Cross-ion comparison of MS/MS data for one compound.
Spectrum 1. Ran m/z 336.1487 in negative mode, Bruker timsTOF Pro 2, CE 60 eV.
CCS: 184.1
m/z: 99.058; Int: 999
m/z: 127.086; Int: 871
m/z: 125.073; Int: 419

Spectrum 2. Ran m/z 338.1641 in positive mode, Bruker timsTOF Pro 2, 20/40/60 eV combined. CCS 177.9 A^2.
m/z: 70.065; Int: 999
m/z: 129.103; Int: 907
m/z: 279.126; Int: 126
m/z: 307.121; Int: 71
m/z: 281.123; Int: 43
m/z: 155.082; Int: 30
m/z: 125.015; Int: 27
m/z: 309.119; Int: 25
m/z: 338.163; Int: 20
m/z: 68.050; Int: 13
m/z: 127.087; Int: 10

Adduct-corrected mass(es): 337.1560 from 336.1487 as [M-H]-, 337.1568 from 338.1641 as [M+H]+.
1. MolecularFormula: C17H24ClN3O2
2. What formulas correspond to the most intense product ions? from the [M+H]+ precursor, 307.121 C16H20ClN2O2+, 279.126 C15H20ClN2O+, 155.082 C7H11N2O2+, 129.103 C6H13N2O+, 70.065 C4H8N+
3. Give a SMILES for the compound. CNC(=O)C1CCCN1C(=O)NCC(C)(C)c1cccc(Cl)c1
4. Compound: N1-[2-(3-chlorophenyl)-2-methylpropyl]-N2-methylpyrrolidine-1,2-dicarboxamide
